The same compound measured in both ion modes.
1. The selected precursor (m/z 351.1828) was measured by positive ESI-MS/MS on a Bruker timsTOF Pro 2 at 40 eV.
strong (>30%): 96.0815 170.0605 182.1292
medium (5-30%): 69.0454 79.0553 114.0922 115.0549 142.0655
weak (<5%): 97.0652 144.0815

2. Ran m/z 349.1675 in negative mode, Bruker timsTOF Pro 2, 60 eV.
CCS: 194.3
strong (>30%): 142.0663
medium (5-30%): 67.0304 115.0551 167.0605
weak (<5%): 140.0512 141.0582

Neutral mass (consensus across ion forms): 350.1755 from 351.1828 as [M+H]+; 350.1748 from 349.1675 as [M-H]-
1. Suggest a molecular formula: C20H22N4O2
2. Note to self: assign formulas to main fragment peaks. from the [M-H]- precursor, 167.0605 C11H7N2-, 142.0663 C10H8N-, 67.0304 C3H3N2-
3. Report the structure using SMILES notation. O=C(NC1CC(Cn2ccnc2)CC1O)c1[nH]ccc1-c1ccccc1
